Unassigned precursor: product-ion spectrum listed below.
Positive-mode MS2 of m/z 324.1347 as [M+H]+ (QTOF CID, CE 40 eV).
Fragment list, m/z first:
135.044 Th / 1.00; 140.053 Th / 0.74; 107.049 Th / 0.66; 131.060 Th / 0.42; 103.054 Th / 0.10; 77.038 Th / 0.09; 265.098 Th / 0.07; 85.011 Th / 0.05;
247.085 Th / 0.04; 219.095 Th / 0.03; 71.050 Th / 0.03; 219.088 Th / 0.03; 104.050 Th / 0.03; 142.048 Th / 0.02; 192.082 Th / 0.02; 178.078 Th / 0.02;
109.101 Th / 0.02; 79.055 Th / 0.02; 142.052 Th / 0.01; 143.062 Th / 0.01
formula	C18H17N3O3
smiles	CN(Cc1ccc(C(=O)O)cc1)C(=O)Cn1ncc2ccccc21
